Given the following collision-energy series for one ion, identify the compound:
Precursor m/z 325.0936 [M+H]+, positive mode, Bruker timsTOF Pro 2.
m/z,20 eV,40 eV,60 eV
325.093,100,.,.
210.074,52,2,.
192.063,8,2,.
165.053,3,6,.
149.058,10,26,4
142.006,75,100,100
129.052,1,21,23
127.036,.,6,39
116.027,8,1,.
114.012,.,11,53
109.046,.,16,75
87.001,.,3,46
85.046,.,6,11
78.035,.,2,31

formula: C13H16ClF3N2O2
smiles: Cn1cc(Cl)cc1C(=O)N1CCCCC1C(O)C(F)(F)F
